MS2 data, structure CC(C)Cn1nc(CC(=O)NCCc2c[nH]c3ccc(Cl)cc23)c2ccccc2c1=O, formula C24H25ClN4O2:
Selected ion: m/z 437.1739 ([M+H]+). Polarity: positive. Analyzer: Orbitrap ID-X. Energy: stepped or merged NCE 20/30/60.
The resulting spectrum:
437.1740   24 C24H26ClN4O2+ | 260.1394   11 C14H18N3O2+ | 243.1129   17 C14H15N2O2+ | 215.1181   35 C13H15N2O+ | 187.0500   8 C10H7N2O2+ | 178.0418   100 C10H9ClN+ | 173.0707   9 C10H9N2O+ | 159.0550   10 C9H7N2O+ | 146.0597   27 | 143.0726   46 C10H9N+ | 71.0726   4 | 70.0648   10 C4H8N+
